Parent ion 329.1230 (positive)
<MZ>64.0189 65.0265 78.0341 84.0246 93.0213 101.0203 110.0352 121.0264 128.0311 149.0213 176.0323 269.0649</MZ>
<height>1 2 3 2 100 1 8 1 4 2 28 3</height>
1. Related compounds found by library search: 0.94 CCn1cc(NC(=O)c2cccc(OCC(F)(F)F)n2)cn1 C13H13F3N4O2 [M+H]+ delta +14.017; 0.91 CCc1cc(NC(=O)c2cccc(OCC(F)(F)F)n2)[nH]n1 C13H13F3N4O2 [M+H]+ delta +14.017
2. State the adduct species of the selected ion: [M+H]+
3. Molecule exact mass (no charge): 328.1147
4. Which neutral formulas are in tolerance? C13H22F2O5S (+0.4 ppm), C9H21N4O7P (+2.9 ppm), C14H15F3N4O2 (+3.1 ppm), C13H23ClF2N2OS (-9.3 ppm), C14H21N2O5P (-9.4 ppm); 59 CHNOPSFCl formulas within 10 ppm
5. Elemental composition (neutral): C14H15F3N4O2
6. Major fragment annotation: 269.0649 C11H8F3N4O+; 176.0323 C7H5F3NO+; 128.0311 C6H4F2N+; 110.0352 C4H4N3O+
7. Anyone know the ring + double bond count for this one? 8
8. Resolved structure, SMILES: CCCn1nccc1NC(=O)c1cccc(OCC(F)(F)F)n1
9. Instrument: Bruker timsTOF Pro 2
10. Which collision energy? 60 eV
11. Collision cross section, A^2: 167.8
